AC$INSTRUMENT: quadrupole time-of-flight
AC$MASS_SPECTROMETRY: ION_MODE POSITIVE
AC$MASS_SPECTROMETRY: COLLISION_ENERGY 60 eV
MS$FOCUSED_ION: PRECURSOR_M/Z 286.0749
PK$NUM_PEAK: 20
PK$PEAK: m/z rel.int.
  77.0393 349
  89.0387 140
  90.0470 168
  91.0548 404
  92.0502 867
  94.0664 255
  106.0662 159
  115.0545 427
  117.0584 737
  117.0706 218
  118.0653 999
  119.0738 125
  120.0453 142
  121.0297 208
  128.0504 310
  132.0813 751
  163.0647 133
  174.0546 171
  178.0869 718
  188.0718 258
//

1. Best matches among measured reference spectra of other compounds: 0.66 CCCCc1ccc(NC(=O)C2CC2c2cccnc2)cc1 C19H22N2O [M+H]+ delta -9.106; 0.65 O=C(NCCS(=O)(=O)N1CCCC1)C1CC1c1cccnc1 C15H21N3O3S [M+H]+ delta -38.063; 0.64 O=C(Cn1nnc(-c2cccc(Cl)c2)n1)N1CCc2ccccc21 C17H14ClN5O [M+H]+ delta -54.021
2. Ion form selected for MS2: [M+H]+
3. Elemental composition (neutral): C12H15NO5S
4. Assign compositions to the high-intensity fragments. 178.0869 C10H12NO2+; 132.0813 C9H10N+; 92.0502 C6H6N+
5. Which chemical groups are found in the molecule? carboxylic acid, amide, sulfone, benzene ring
6. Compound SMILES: CC(C)(C(=O)Nc1cccc(C(=O)O)c1)S(C)(=O)=O
